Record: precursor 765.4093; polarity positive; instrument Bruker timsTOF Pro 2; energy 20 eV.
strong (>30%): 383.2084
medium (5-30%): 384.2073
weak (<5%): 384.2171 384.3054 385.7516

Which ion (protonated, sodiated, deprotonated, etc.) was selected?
[2M+H]+
MolecularFormula:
C21H26N4O3
State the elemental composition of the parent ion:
C42H53N8O6+
